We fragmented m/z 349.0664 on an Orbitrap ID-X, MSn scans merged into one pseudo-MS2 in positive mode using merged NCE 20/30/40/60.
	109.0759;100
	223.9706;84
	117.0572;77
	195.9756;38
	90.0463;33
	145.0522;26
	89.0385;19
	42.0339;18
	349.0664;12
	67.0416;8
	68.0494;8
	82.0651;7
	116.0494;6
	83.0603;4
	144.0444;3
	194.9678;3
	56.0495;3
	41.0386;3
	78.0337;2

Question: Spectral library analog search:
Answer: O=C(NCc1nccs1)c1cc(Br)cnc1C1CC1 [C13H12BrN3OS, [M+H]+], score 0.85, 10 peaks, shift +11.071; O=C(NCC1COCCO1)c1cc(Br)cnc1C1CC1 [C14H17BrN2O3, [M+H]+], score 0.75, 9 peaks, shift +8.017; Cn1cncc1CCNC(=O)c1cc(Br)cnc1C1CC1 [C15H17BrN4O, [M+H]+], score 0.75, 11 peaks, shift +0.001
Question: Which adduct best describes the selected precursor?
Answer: [M+H]+
Question: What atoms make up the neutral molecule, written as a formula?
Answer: C15H17BrN4O
Question: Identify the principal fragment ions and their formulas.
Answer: 223.9706 C9H7BrNO+, 195.9756 C8H7BrN+, 145.0522 C9H7NO+, 117.0572 C8H7N+, 109.0759 C6H9N2+
Question: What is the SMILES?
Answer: Cn1cc(CCNC(=O)c2cc(Br)cnc2C2CC2)cn1
